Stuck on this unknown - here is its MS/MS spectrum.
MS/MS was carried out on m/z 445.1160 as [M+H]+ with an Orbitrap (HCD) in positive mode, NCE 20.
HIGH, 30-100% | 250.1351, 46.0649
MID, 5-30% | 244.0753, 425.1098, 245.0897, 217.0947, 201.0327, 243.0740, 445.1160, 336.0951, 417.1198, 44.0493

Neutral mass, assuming [M+H]+: 445.1160 - 1.0073 = 444.1087 Da.
The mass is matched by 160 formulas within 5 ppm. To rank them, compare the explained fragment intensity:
C12H19ClF2N8O6 +0.7 ppm, 100%
C18H19F3N4O4S +1.8 ppm, 100%
C19H15F3N8S -1.2 ppm, 97%
Fragment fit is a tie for C18H19F3N4O4S and C12H19ClF2N8O6. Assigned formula C18H19F3N4O4S (+1.8 ppm, RDBE 10).
Explaining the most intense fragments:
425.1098 C18H19F2N4O4S+, loss of hydrogen fluoride (FH)
245.0897 C11H12F3N2O+, loss of C7H8N2O3S
244.0753 C9H14N3O3S+, loss of C9H6F3NO
243.0740 C11H10F3N2O+, loss of C7H10N2O3S
217.0947 C10H12F3N2+, loss of C8H8N2O4S
201.0327 C7H9N2O3S+, loss of C11H11F3N2O
46.0649 C2H8N+, loss of C16H12F3N3O4S
Observed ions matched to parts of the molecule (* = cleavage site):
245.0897 *N1CCNC(=O)C1c1ccc(C(F)(F)F)cc1
244.0753 *CCN(*)C(=O)c1cc(S(=O)(=O)N(C)C)c[nH]1
243.0740 *N1CCNC(=O)C1c1ccc(C(F)(F)F)cc1
201.0327 *C(=O)c1cc(S(=O)(=O)N(C)C)c[nH]1
The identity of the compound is CN(C)S(=O)(=O)c1c[nH]c(C(=O)N2CCNC(=O)C2c2ccc(C(F)(F)F)cc2)c1, formula C18H19F3N4O4S.
